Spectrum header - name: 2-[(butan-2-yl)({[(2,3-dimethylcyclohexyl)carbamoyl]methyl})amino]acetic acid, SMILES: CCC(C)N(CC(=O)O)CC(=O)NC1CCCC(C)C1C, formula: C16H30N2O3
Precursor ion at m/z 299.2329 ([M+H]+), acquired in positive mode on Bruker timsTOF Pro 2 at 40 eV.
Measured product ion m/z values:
69.070,7 = C5H9+
87.056,25 = C3H7N2O+
88.040,100 = C3H6NO2+
111.117,32 = C8H15+
128.144,11 = C8H18N+
133.061,6 = C4H9N2O3+
140.144,2 = C9H18N+
144.103,21 = C7H14NO2+
197.166,19 = C11H21N2O+
Ion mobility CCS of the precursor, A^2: 179.7
